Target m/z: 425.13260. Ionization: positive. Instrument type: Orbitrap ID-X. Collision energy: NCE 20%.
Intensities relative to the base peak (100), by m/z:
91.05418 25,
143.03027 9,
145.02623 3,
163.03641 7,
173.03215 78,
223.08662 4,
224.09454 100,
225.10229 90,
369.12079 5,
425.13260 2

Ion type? [M+H]+
Give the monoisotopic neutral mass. 424.1259
Formula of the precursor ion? C21H16F3N6O+
Which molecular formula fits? C21H15F3N6O
Candidate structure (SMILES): O=C(c1nnn(-c2ccc(C(F)(F)F)cc2)n1)N(Cc1ccccc1)c1ccccn1
